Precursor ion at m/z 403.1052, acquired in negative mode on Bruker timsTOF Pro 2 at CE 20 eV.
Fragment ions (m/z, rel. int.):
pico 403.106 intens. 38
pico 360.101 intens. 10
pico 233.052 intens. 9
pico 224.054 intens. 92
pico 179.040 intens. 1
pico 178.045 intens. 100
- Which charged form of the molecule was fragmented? [M-H]-
- neutral_monoisotopic_mass: 404.1119
- Deduce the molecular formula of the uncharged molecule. C19H18F2N4O2S
- Can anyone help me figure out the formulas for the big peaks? 360.101 C18H16F2N3OS-; 178.045 C8H8N3S-
- Substructures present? amide, benzene ring, thiophene, pyrimidine
- SMILES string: Nc1nc(C)nc2sc(C(=O)NC3CC3c3ccc(OC(F)F)cc3)c(C)c12
